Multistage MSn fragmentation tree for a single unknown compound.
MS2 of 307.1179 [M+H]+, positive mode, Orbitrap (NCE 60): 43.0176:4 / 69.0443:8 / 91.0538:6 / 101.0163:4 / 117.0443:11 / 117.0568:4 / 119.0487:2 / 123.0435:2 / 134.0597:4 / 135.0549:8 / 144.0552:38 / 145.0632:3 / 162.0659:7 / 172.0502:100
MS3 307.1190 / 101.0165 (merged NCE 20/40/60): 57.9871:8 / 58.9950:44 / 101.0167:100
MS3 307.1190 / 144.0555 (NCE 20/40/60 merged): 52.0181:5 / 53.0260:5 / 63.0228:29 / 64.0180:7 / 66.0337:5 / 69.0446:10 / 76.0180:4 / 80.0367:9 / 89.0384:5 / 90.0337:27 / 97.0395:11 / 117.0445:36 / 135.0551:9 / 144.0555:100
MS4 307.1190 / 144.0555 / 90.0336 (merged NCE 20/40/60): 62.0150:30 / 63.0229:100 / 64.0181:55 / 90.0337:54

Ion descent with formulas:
C17H15N4O2+, minus C9H9NO2 gives C8H6N3+, minus C2H2N2 gives C6H4N+
What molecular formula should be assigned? C17H14N4O2. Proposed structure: CC(=O)c1cccc(NC(=O)c2ccc(-n3cccn3)nc2)c1.
